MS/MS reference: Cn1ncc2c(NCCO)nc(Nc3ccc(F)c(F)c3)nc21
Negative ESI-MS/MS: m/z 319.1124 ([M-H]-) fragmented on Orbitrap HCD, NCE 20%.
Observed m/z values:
TALL [above 30% of base peak]: 153.0257; 319.1101 [C14H13F2N6O-] | MEDIUM [5-30%]: 289.1000 [C13H11F2N6-]; 301.0996 [C14H11F2N6-] | SHORT [below 5%]: 275.0843 [C12H9F2N6-]
